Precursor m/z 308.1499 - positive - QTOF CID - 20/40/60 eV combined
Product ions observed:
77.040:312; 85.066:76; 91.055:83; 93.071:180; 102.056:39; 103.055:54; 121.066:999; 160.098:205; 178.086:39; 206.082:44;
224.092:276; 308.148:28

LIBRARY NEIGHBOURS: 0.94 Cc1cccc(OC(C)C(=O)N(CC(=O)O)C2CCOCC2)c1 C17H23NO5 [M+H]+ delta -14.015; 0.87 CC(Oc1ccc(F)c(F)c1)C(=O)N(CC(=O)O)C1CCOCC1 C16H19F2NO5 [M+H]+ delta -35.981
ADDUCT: [M+H]+
FORMULA: C16H21NO5
SMILES: CC(Oc1ccccc1)C(=O)N(CC(=O)O)C1CCOCC1
